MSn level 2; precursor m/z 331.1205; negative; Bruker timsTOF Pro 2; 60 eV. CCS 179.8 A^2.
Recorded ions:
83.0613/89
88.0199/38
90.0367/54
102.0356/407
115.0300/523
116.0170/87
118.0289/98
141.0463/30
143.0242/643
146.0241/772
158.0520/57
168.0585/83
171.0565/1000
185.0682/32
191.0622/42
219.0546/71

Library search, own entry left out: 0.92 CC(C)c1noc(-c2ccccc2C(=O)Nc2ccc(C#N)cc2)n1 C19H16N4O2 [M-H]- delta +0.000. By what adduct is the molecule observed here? [M-H]-. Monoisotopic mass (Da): 332.1273. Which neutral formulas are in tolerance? C19H16N4O2 (+1.4 ppm), C14H19F3N4S (-1.4 ppm), C9H25N4O5PS (-1.7 ppm), C14H17ClN8 (+3.9 ppm), C13H21ClN4O4 (+8.0 ppm); 66 CHNOPSFCl formulas within 10 ppm. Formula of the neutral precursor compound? C19H16N4O2. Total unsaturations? 14. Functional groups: amide; nitrile; benzene ring. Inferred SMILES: CC(C)c1noc(-c2ccccc2C(=O)Nc2cccc(C#N)c2)n1.
